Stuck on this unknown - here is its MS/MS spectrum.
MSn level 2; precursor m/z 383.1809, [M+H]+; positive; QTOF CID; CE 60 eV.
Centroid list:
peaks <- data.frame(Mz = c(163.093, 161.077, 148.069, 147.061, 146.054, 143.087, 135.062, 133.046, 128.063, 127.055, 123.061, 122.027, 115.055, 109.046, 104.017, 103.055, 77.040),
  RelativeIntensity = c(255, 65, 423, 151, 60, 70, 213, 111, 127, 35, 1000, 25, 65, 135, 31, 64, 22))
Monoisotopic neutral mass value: 382.1726. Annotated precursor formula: C19H28FN2O3S+. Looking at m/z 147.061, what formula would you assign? C10H8F+. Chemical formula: C19H27FN2O3S. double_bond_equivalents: 7. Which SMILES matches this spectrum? Cc1cc(C(NC(=O)N2CCC(C)(C)S(=O)(=O)CC2)C2CC2)ccc1F. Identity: N-[cyclopropyl(4-fluoro-3-methylphenyl)methyl]-7,7-dimethyl-1,1-dioxo-1lambda6,4-thiazepane-4-carboxamide.
